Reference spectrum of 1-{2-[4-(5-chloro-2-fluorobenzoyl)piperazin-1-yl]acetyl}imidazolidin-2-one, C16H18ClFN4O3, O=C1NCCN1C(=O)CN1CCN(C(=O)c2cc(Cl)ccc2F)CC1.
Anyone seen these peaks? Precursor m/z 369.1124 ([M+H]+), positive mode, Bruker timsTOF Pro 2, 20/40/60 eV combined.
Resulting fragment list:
INTERMEDIATE, 5-30%: 200.0277 [C9H8ClFNO+] / 226.0435 [C11H10ClFNO+]
DOMINANT, 30-100%: 127.0505 [C5H7N2O2+] / 156.9856 [C7H3ClFO+] / 255.0702 [C12H13ClFN2O+] / 369.1134 [C16H19ClFN4O3+]
CCS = 190.6
